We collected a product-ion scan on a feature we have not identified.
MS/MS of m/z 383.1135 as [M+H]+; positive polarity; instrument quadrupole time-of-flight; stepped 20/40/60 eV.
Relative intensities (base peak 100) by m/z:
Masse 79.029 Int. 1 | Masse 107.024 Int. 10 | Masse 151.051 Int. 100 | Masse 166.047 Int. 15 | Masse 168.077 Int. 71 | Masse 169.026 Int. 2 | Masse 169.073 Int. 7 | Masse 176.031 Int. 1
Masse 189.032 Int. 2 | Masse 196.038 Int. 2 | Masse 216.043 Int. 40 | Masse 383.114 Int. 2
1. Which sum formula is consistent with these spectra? C17H14F4N4O2
2. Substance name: N-[2,2,2-trifluoro-1-(4-fluoro-1H-indol-3-yl)ethyl]-5H,6H,8H-imidazo[2,1-c][1,4]oxazine-2-carboxamide
3. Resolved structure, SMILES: O=C(NC(c1c[nH]c2cccc(F)c12)C(F)(F)F)c1cn2c(n1)COCC2
